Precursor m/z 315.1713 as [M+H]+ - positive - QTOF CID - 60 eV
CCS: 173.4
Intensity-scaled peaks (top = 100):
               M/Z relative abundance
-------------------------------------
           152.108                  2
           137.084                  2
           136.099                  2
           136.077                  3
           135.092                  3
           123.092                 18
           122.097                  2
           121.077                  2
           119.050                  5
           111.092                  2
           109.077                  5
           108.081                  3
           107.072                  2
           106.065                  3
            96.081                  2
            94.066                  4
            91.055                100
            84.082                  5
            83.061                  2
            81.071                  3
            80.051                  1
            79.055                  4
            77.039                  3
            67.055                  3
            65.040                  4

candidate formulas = C12H28Cl2N4O (0.0 ppm), C10H24ClFN6O2 (+2.2 ppm), C8H23FN8O2S (-2.7 ppm), C18H22N2O3 (+3.1 ppm); 36 CHNOPSFCl formulas within 10 ppm
formula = C18H22N2O3
diagnostic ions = 91.055 = benzyl/tropylium, 77.039 = phenyl
smiles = c12ccccc1OC(c1nc(C3CCOC3C(C)(C)C)no1)C2
name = rac-3-[(2R,3S)-2-tert-butyloxolan-3-yl]-5-(2,3-dihydro-1-benzofuran-2-yl)-1,2,4-oxadiazole
